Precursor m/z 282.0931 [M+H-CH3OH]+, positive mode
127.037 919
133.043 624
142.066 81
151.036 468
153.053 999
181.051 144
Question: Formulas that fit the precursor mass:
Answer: C9H18F2N5O3P (+1.6 ppm), C15H17F2NO4 (-1.7 ppm), C13H14F3N5O (-9.6 ppm); 43 CHNOPSFCl formulas within 10 ppm
Question: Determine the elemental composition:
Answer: C15H17F2NO4
Question: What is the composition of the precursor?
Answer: C14H14F2NO3+
Question: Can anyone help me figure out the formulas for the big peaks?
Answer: 153.053 C9H7F2+, 151.036 C9H5F2+, 133.043 C9H6F+, 127.037 C7H5F2+
Question: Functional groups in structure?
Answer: carboxylic acid; amide; methoxy; benzene ring; aryl fluoride
Question: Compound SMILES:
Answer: COCCN(CC(=O)O)C(=O)C1CC1c1c(F)cccc1F
Question: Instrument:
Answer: Bruker timsTOF Pro 2
Question: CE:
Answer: 40 eV
